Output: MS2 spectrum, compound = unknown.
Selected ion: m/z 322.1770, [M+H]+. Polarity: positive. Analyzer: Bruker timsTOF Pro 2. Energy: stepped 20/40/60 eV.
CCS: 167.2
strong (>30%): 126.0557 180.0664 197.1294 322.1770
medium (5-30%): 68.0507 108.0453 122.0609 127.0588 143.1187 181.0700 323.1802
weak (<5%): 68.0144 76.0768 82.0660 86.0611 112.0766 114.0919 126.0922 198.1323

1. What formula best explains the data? C16H23N3O4
2. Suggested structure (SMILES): Cc1cc(O)cc(=O)n1CCC(=O)N1CC2OCCN(C)C2C1
